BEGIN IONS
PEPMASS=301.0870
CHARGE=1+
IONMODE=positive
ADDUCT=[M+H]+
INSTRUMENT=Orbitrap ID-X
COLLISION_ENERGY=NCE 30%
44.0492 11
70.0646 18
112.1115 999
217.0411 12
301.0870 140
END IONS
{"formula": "C14H18Cl2N2O", "groups": "amide; tertiary amine; benzene ring; piperidine; aryl chloride", "smiles": "CC1CCN(CC(=O)Nc2cc(Cl)ccc2Cl)CC1", "name": "N-(2,5-dichlorophenyl)-2-(4-methylpiperidin-1-yl)acetamide"}
